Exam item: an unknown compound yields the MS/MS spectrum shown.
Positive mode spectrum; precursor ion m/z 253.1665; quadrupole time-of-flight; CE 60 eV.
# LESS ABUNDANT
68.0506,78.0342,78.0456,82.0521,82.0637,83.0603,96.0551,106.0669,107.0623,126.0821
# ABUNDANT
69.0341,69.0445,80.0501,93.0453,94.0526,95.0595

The [M+H]+ assignment implies a neutral mass of 253.1665 - 1.0073 = 252.1592 Da.
For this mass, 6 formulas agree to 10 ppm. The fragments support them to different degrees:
C9H21FN4O3 -2.2 ppm, 17%
C12H20N4O2 +2.4 ppm, 73%
C10H25N2O3P -4.2 ppm, 17%
The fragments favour C12H20N4O2 (+2.4 ppm; RDBE 5).
Taking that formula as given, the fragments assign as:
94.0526 C5H6N2+, loss of C7H15N2O2
93.0453 C5H5N2+, loss of C7H16N2O2
80.0501 C5H6N+, loss of C7H15N3O2
69.0341 C4H5O+, loss of C8H16N4O
68.0506 C4H6N+, loss of C8H15N3O2
Our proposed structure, CCOC1CC(NC2COCC2n2ccnn2)C1, matches the formula C12H20N4O2.
